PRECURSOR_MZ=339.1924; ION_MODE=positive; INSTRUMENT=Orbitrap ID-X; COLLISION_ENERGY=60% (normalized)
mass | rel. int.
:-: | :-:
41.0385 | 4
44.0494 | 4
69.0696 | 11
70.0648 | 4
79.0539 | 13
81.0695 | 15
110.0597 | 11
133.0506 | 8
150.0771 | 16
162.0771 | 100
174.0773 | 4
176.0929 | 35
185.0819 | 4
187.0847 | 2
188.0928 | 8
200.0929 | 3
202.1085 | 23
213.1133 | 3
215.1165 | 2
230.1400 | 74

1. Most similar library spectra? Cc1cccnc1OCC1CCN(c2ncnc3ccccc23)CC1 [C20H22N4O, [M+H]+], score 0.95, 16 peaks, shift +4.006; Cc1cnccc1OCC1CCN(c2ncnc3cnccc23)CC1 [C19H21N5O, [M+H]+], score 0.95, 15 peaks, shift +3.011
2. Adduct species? [M+H]+
3. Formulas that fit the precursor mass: C14H27FN2O6 (-0.6 ppm), C10H23F5N6O (-0.7 ppm), C18H22N6O (-1.1 ppm), C23H24F2 (+1.5 ppm), C13H22F4N6 (+2.7 ppm); 18 CHNOPSFCl formulas within 5 ppm
4. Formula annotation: C18H22N6O
5. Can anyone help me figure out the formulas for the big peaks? 230.1400 C12H16N5+, 202.1085 C10H12N5+, 176.0929 C8H10N5+, 162.0771 C7H8N5+, 150.0771 C6H8N5+, 110.0597 C6H8NO+, 81.0695 C6H9+, 79.0539 C6H7+
6. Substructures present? pyridine; piperidine; pyrazole; pyrimidine
7. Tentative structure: Cc1cccnc1OCC1CCN(c2ncnc3c2cnn3C)CC1
